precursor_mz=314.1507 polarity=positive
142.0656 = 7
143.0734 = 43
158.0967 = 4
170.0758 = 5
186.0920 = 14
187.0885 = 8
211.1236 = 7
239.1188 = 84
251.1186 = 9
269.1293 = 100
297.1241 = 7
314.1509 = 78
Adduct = [M+H]+
Formula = C17H19N3O3
Fragments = 269.1293 C16H17N2O2+, 239.1188 C15H15N2O+, 143.0734 C10H9N+
Neutral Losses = CH3NO (formamide (or NH3 + CO)) to 269.1293
Smiles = Cc1ccnc2ccc(C(=O)NC3(C(N)=O)CCOCC3)cc12
Name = N-(4-carbamoyloxan-4-yl)-4-methylquinoline-6-carboxamide
Instrument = Bruker timsTOF Pro 2
Collision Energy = 20/40/60 eV combined
Ccs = 179.5
